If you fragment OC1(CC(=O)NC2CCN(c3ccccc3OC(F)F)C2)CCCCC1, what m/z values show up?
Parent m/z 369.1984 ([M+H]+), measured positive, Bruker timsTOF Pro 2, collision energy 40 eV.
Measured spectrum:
strong (>30%): 95.0862 172.0767 212.0890 229.1157
medium (5-30%): 189.1034 192.1393 209.1095 351.1894
